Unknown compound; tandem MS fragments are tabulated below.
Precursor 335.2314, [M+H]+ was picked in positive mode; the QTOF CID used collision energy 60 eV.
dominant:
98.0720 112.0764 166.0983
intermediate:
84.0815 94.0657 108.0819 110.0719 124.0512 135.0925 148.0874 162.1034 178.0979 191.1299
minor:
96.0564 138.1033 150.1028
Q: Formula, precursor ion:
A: C15H27N8O+
Q: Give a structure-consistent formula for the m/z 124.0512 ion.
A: C5H6N3O+
Q: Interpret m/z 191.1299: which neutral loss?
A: C5H12N4O
Q: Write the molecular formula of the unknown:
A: C15H26N8O
Q: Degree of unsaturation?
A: 7
Q: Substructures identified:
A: alcohol, tertiary amine, piperidine
Q: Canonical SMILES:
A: Cn1cnnc1CC1(O)CCCN(Cc2nnnn2C(C)(C)C)C1
